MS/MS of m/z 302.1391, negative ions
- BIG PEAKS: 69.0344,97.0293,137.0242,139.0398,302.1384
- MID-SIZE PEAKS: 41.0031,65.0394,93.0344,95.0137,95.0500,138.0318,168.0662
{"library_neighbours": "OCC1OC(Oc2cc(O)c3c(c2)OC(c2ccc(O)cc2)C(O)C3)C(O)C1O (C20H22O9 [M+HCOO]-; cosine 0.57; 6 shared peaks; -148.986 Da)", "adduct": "[M-H]-", "formula": "C17H21NO4", "fragments": "168.0662 C8H10NO3-; 139.0398 C7H7O3-; 138.0318 C7H6O3-; 137.0242 C7H5O3-; 95.0500 C6H7O-; 93.0344 C6H5O-; 69.0344 C4H5O-; 41.0031 C2HO-", "rdbe": "8", "class": "Benzene and substituted derivatives / Phenethylamines", "smiles": "CC(Cc1ccc(O)cc1)NCC(O)c1cc(O)cc(O)c1", "name": "fenoterol", "instrument": "Orbitrap ID-X, MSn scans merged into one pseudo-MS2", "collision_energy": "NCE 20/30/40/60 merged"}
